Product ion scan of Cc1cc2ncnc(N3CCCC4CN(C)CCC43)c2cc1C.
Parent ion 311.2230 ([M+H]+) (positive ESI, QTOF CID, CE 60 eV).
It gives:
mass_to_charge <- c(110.0973, 157.0766, 158.0831, 159.0924, 171.0793, 174.1036, 186.1031, 198.1029)
intensity <- c(30.4, 70.0, 37.4, 100.0, 30.3, 27.2, 61.6, 21.9)
